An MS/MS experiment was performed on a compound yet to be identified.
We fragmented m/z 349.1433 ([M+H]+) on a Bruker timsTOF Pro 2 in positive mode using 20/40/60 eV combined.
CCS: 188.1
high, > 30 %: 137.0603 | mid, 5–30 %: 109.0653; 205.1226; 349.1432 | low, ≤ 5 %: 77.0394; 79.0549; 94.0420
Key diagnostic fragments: 77.0394 = phenyl. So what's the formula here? C17H21ClN4O2. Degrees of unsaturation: 9. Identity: 5-chloro-N4-{[2-(cyclopentyloxy)-4-methoxyphenyl]methyl}pyrimidine-4,6-diamine. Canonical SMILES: COc1ccc(CNc2ncnc(N)c2Cl)c(OC2CCCC2)c1.
